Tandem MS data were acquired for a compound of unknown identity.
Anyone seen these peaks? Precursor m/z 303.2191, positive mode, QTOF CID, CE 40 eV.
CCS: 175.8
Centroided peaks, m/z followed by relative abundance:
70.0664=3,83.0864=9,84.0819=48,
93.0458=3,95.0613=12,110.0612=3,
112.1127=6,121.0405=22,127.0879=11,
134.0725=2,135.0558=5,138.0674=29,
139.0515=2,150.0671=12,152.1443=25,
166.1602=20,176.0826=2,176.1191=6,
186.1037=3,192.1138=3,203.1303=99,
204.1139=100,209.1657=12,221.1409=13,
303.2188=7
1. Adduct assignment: [M+H]+
2. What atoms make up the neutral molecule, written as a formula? C17H26N4O
3. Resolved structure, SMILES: Cc1ccc(C(=O)NCC2CCCN2C2CCCCC2)nn1
